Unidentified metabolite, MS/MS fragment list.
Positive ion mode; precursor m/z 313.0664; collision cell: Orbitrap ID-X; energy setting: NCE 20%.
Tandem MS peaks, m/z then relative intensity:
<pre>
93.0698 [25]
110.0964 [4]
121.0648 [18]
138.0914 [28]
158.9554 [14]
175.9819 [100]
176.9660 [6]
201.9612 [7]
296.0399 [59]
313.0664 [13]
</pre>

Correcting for [M+H]+, the parent compound comes out at 313.0664 - 1.0073 = 312.0591 Da.
Allowing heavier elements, C12H17BrN4O fits at +1.8 ppm (RDBE 6).
The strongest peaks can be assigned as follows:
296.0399 C12H15BrN3O+, loss of ammonia (H3N)
201.9612 C5H5BrN3O+, loss of C7H13N
175.9819 C4H7BrN3+, loss of C8H11NO
158.9554 C4H4BrN2+, loss of C8H14N2O
138.0914 C8H12NO+, loss of C4H6BrN3
121.0648 C8H9O+, loss of C4H9BrN4
93.0698 C7H9+, loss of C5H9BrN4O
Structure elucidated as [nH]1ncc(Br)c1CNC(=O)C1CC2CC(N)C2C1; its formula is C12H17BrN4O.
